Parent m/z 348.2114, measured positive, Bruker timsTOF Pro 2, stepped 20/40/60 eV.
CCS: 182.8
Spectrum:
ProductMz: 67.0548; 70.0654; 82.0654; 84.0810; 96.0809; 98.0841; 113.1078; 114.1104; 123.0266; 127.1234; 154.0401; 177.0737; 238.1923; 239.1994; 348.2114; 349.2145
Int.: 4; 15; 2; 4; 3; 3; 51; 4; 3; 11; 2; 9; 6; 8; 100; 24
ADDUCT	[M+H]+
PRECURSOR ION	C19H30N3OS+
FORMULA	C19H29N3OS
RDBE	7
GROUPS	amide, tertiary amine, thioether, benzene ring, piperazine
SMILES	CN1CCN(C)C(CNC(=O)C2(Sc3ccccc3)CCCC2)C1
